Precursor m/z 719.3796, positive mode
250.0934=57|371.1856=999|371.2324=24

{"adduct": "[2M+Na]+", "formula": "C21H24N4O", "precursor_ion": "C42H48N8NaO2+", "fragments": "250.0934 C13H13N3NaO+", "rdbe": "12", "smiles": "CC(C)(CNC(=O)c1ccn(CCc2ccccc2)n1)c1ccccn1", "name": "N-[2-methyl-2-(pyridin-2-yl)propyl]-1-(2-phenylethyl)-1H-pyrazole-3-carboxamide", "instrument": "Bruker timsTOF Pro 2", "collision_energy": "60 eV", "ccs": "277.6"}
